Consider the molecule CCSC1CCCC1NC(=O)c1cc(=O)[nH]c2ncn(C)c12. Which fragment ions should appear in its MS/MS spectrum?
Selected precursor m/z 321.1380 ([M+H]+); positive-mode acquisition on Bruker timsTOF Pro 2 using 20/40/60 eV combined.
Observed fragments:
[
321.139; 100 [C15H21N4O2S+],
259.119; 9 [C13H15N4O2+],
245.104; 4 [C12H13N4O2+],
227.093; 8 [C12H11N4O+],
193.073; 15 [C8H9N4O2+],
176.082; 6,
176.046; 4 [C8H6N3O2+],
162.030; 32 [C7H4N3O2+],
149.059; 17,
148.051; 22 [C7H6N3O+],
134.035; 16 [C6H4N3O+],
132.056; 4 [C7H6N3+],
121.064; 9,
120.056; 5 [C6H6N3+],
107.024; 4,
106.040; 7 [C5H4N3+]
]
CCS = 178.5
